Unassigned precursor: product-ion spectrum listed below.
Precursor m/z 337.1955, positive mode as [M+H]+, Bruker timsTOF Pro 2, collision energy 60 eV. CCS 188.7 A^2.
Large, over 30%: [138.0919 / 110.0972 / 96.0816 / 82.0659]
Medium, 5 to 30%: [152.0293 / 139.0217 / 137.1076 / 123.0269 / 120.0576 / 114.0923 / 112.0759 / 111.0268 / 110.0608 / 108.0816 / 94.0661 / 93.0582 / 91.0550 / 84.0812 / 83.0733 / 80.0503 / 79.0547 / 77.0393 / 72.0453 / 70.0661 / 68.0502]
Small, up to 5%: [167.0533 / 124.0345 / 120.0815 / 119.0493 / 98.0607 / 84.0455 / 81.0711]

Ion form [M+H]+; neutral M computed as 337.1955 - 1.0073 = 336.1882.
Filtering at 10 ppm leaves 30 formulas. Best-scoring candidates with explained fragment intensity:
C13H23F3N6O -1.0 ppm, 90%
C18H28N2O2S +3.2 ppm, 99%
C11H25FN8OS +7.8 ppm, 98%
C15H24N6O3 -8.2 ppm, 91%
C18H25FN2O3 +9.8 ppm, 91%
Best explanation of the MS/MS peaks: C18H28N2O2S (+3.2 ppm, RDBE 6).
Assigned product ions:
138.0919 C8H12NO+, loss of C10H17NOS
114.0923 C6H12NO+, loss of C12H17NOS
110.0972 C7H12N+, loss of C11H17NO2S
108.0816 C7H10N+, loss of C11H19NO2S
96.0816 C6H10N+, loss of C12H19NO2S
91.0550 C7H7+, loss of C11H22N2O2S
83.0733 C5H9N+, loss of C13H20NO2S
82.0659 C5H8N+, loss of C13H21NO2S
80.0503 C5H6N+, loss of C13H23NO2S
Q: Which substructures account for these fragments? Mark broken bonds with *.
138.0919 *CCN1CCC(C(*)=O)CC1
110.0972 *CCN1CCC(*)CC1
108.0816 *CCN1CCC(*)CC1
96.0816 *CN1CCC(*)CC1
Our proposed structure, CSc1ccc(OCCN2CCC(C(=O)NC(C)C)CC2)cc1, matches the formula C18H28N2O2S.
